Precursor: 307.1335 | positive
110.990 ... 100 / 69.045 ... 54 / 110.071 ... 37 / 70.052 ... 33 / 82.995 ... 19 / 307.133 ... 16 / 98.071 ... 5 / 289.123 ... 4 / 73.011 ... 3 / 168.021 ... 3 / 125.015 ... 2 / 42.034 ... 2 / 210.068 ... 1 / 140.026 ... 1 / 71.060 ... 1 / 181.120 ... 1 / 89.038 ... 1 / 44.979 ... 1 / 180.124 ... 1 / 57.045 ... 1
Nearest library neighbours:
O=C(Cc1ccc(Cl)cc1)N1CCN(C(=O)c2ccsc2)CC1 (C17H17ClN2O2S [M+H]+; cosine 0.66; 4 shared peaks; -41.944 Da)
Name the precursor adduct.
[M+H]+
Formula:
C13H18N6OS
What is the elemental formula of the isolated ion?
C13H19N6OS+
Fragmentation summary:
289.123 C13H17N6S+, 110.990 C5H3OS+, 82.995 C4H3S+
What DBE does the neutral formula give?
8
Give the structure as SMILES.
CN(C)c1nc(CNC(=O)c2ccsc2)nc(N(C)C)n1
Instrument:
Orbitrap ID-X, MSn scans merged into one pseudo-MS2
Energy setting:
stepped or merged NCE 20/40/45/60
